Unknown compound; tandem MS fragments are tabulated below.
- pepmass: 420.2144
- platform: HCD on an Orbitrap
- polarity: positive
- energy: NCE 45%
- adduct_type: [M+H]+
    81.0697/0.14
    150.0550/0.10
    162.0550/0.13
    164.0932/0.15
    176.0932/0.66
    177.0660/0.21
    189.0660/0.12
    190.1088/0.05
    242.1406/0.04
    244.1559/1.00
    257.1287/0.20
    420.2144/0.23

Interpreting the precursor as [M+H]+ gives M = 420.2144 - 1.0073, i.e. 419.2071 Da.
5 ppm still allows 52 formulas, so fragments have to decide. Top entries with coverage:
C22H25N7O2 +0.4 ppm, 100%
C17H28F3N7S -1.9 ppm, 99%
C19H26FN7O3 -2.4 ppm, 100%
C17H25F4N7O +3.5 ppm, 73%
Coverage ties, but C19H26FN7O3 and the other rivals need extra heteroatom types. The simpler C22H25N7O2 is right (+0.4 ppm; RDBE 14).
Fragment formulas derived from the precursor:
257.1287 C15H17N2O2+, loss of C7H9N5
244.1559 C13H18N5+, loss of C9H8N2O2
177.0660 C9H9N2O2+, loss of C13H17N5
176.0932 C8H10N5+, loss of C14H16N2O2
164.0932 C7H10N5+, loss of C15H16N2O2
Bond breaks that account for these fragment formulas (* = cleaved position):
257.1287 *CCC(CC*)Cn1cnc2cc(OC)ccc2c1=O
244.1559 *CC1CCN(c2c(C)c(C)nc3ncnn23)CC1
177.0660 *n1cnc2cc(OC)ccc2c1=O
164.0932 *N(*)c1c(C)c(C)nc2ncnn12
It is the C22H25N7O2 compound drawn as COc1ccc2c(=O)n(CC3CCN(c4c(C)c(C)nc5ncnn45)CC3)cnc2c1.
